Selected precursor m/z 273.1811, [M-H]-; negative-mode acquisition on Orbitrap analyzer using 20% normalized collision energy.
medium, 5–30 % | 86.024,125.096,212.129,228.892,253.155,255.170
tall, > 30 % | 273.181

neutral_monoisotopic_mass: 274.1893
Any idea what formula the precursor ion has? C13H25N2O4-
Note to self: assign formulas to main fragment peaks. 255.170 C13H23N2O3-, 212.129 C11H18NO3-, 125.096 C8H13O-, 86.024 C3H4NO2-
Losses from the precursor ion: H2O (water) to 255.170
Deduce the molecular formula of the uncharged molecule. C13H26N2O4
Structure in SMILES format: O=C(CCCCCCCC(=O)NCCO)NCCO
Best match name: Adelmidrol
